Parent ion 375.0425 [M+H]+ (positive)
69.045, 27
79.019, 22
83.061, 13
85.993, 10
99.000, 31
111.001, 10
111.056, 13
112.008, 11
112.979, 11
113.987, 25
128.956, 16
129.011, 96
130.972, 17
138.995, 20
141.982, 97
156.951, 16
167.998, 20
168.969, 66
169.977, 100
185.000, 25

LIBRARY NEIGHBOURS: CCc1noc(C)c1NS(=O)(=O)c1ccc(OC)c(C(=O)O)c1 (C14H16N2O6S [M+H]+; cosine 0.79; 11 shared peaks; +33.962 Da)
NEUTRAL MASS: 374.0339
CANDIDATE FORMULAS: C13H4F6N6O (+0.4 ppm), C20H10N2O4S (-2.4 ppm), C14H15ClN2O6S (+3.4 ppm), C19H8FN4O2P (-4.5 ppm); 201 CHNOPSFCl formulas within 10 ppm
FORMULA: C14H15ClN2O6S
FRAGMENTS: 185.000 C8H6ClO3+; 168.969 C7H2ClO3+; 156.951 C6H2ClOS+; 138.995 C7H4ClO+; 129.011 C6H6ClO+; 83.061 C4H7N2+; 79.019 C5H3O+; 69.045 C3H5N2+
SMILES: CCc1onc(C)c1NS(=O)(=O)c1cc(OC)c(C(=O)O)cc1Cl
INSTRUMENT: Bruker timsTOF Pro 2
COLLISION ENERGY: 60 eV
CCS: 183.7
